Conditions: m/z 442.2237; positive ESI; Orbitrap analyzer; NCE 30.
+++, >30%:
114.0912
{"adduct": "[M+H]+", "formula": "C26H27N5O2", "smiles": "N1(CCOc2ccc3c(-c4c(-c5ccccn5)nn5c4CCC5)ccnc3c2)CCOCC1"}
